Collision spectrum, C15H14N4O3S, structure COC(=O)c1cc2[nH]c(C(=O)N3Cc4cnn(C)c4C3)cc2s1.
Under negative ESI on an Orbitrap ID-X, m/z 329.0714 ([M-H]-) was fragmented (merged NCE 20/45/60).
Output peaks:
strong (>30%): 120.9989 329.0714
medium (5-30%): 119.9909 179.0044 180.0125
weak (<5%): 41.9981 145.9940 164.9891 205.0078 270.0589
